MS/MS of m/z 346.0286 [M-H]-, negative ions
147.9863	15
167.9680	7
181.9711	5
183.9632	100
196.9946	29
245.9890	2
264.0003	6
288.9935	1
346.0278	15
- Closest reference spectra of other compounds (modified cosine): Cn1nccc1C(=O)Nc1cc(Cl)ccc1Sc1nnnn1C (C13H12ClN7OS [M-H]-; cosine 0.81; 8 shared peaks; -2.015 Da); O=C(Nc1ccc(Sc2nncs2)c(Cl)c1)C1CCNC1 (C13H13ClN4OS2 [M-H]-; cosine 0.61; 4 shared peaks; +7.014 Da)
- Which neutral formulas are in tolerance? C13H10ClN7OS (+0.8 ppm), C10H10F5N3O3S (-1.2 ppm), C15H8ClF2N5O (-7.7 ppm); 115 CHNOPSFCl formulas within 10 ppm
- Best-fit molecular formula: C13H10ClN7OS
- Annotate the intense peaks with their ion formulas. 264.0003 C11H7ClN3OS-, 183.9632 C7H3ClNOS-, 167.9680 C7H3ClNS-, 147.9863 C7H2NOS-
- List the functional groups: amide, benzene ring, aryl chloride
- Predicted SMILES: Cn1nnnc1Sc1ccc(Cl)cc1NC(=O)c1cnccn1
- MS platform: Bruker timsTOF Pro 2
- Collision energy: 20/40/60 eV combined
- Collision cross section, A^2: 183.8
